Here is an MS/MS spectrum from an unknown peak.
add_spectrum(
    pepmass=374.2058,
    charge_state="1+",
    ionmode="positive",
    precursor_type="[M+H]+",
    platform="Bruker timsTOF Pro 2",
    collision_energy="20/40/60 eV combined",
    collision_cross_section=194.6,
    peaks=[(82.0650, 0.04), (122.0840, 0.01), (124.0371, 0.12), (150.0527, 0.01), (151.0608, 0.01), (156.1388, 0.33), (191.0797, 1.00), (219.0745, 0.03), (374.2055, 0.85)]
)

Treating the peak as [M+H]+ leaves a neutral of 374.2058 - 1.0073 = 373.1985 Da.
Taking C18H26F3N3O2 from the 55 candidates at 10 ppm (+2.2 ppm error, RDBE 6).
Interpretation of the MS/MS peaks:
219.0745 C9H10F3N2O+, loss of C9H17NO
191.0797 C8H10F3N2+, loss of C10H17NO2
156.1388 C9H18NO+, loss of C9H9F3N2O
82.0650 C5H8N+, loss of C13H19F3N2O2
The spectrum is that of 2-[3,5-dimethyl-1-(2,2,2-trifluoroethyl)-1H-pyrazol-4-yl]-1-[4-(oxolan-3-yl)piperidin-1-yl]ethan-1-one, C18H26F3N3O2, SMILES Cc1nn(CC(F)(F)F)c(C)c1CC(=O)N1CCC(C2CCOC2)CC1.
